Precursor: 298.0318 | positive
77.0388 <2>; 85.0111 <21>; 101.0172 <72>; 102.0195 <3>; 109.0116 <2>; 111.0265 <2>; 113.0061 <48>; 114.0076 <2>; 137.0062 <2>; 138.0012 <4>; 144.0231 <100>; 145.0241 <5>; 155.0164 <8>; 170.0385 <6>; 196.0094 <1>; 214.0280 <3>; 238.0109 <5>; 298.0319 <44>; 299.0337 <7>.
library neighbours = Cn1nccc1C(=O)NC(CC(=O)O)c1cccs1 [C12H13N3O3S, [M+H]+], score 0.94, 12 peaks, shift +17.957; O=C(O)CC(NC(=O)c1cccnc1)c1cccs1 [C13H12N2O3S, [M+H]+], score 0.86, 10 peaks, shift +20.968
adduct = [M+H]+
candidate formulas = C10H11Cl2F2N3O (-0.7 ppm), C19H7NOS (-1.0 ppm), C11H11N3O3S2 (+1.1 ppm), C10H8ClN5O4 (-6.6 ppm), C9H2F3N7O2 (+7.8 ppm); 62 CHNOPSFCl formulas within 10 ppm
formula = C11H11N3O3S2
precursor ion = C11H12N3O3S2+
rdbe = 8
groups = carboxylic acid; amide; thiophene
smiles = N(C(=O)c1snnc1C)C(CC(=O)O)c1cccs1
name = 3-[(4-methyl-1,2,3-thiadiazol-5-yl)formamido]-3-(thiophen-2-yl)propanoic acid
instrument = Bruker timsTOF Pro 2
collision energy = 20/40/60 eV combined
ccs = 165.6
